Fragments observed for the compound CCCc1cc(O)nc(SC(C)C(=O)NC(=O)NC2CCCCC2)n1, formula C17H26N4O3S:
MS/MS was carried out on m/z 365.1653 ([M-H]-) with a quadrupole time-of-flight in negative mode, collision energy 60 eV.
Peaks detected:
high: 110.0615,152.0833,169.0447 | mid: 109.0778,135.0568,137.0722,182.0522 | low: 86.9918,189.0668,195.0593
